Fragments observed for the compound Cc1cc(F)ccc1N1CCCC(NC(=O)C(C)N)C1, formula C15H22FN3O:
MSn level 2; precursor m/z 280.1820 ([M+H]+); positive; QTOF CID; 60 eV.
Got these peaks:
mass | 84.081 | 109.045 | 135.048 | 136.056 | 138.071 | 148.057 | 149.064 | 150.071 | 162.072 | 164.087 | 176.089 | 192.118
I(rel) | 182 | 804 | 413 | 999 | 142 | 361 | 258 | 156 | 181 | 174 | 208 | 211
ann | C5H10N+ | C7H6F+ | C8H6FN+ | C8H7FN+ | C8H9FN+ | C9H7FN+ | C9H8FN+ | C9H9FN+ | C10H9FN+ | C10H11FN+ | C11H11FN+ | C12H15FN+
